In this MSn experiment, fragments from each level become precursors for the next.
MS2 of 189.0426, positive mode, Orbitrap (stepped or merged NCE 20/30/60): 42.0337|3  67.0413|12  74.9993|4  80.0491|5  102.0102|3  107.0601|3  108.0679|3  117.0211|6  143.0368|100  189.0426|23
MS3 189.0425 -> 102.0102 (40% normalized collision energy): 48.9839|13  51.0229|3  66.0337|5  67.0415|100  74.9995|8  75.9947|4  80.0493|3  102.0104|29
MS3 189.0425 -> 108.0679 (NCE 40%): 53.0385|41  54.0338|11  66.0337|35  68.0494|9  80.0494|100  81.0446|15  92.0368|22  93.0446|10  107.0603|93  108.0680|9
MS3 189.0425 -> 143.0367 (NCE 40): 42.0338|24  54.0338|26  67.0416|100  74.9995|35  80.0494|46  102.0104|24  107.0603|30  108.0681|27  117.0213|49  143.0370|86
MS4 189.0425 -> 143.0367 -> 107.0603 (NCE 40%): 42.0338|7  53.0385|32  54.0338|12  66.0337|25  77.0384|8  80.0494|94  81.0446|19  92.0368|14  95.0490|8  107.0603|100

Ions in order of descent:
C7H10ClN2O2+ -(CH2ClO2)-> C6H8N2+
C7H10ClN2O2+ -(CH2O2)-> C6H8ClN2+ -(ClH)-> C6H7N2+
{"adduct": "[M+H]+", "formula": "C7H9ClN2O2", "smiles": "C(=O)(O)C(C)n1ncc(Cl)c1C"}
